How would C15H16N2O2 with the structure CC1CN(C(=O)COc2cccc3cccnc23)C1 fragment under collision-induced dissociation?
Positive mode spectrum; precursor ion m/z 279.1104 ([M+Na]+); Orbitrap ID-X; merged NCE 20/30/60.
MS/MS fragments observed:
Dominant [above 30% of base peak]	279.1108 [C15H16N2NaO2+],167.0341 [C9H6NNaO+]
Intermediate [5-30%]	208.0371 [C11H7NNaO2+],180.0420 [C10H7NNaO+]
